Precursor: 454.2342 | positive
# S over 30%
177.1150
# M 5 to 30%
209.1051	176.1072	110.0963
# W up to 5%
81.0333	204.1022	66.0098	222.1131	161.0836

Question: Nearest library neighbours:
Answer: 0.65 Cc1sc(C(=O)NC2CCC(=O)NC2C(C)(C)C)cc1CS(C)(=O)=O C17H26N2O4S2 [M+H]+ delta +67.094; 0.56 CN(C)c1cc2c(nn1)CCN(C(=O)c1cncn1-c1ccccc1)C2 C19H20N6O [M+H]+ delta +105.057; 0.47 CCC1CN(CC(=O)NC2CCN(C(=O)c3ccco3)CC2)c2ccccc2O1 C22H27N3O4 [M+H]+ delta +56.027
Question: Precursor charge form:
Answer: [M+H]+
Question: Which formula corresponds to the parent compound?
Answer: C25H31N3O5
Question: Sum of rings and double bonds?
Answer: 12
Question: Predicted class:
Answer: Azoles
Question: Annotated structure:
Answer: CCc1cc(-c2noc(-c3cc(OC)nc(C4CCCC4)c3)n2)cc(C)c1OCC(O)CO
Question: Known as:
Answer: Cenerimod
Question: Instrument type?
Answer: Orbitrap ID-X
Question: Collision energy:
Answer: NCE 60
